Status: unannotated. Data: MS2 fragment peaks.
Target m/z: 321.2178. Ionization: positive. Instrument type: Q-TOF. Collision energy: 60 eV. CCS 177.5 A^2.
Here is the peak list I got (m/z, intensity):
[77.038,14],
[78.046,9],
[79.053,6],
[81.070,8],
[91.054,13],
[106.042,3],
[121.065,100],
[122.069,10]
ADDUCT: [M+H]+
FORMULA: C18H28N2O3
SMILES: COc1ccc(CCC(C)NC(=O)NC2CCC(O)CC2)cc1
